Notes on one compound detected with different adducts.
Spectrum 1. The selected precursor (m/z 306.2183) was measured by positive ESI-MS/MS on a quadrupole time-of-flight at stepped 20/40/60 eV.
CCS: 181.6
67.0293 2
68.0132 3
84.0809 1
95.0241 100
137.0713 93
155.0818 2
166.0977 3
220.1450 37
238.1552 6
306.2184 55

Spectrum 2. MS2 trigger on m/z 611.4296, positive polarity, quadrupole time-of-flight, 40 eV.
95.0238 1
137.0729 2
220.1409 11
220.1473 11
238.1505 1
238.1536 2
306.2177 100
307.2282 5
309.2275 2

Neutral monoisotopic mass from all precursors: 305.2110 from 306.2183 as [M+H]+; 305.2112 from 611.4296 as [2M+H]+.
{"formula": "C17H27N3O2", "fragments": "from the [M+H]+ precursor, 238.1552 C12H20N3O2+, 220.1450 C12H18N3O+, 137.0713 C7H9N2O+, 95.0241 C4H3N2O+, 68.0132 C3H2NO+", "smiles": "CC(C)n1cnc(C(=O)N2CCC(OC3CCCC3)CC2)c1"}
